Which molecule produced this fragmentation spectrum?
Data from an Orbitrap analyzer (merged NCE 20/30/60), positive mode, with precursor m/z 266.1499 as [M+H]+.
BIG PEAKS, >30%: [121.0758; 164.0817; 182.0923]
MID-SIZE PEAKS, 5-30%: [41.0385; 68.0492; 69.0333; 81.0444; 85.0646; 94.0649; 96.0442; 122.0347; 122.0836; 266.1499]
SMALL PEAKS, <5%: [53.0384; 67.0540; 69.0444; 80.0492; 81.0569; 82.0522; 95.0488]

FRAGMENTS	182.0923 C8H12N3O2+; 164.0817 C8H10N3O+; 121.0758 C7H9N2+; 96.0442 C5H6NO+; 94.0649 C6H8N+; 85.0646 C5H9O+; 81.0444 C4H5N2+; 69.0333 C4H5O+
FORMULA	C13H19N3O3
SMILES	O=C(NOC1CCCCO1)C1CCCn2nccc21
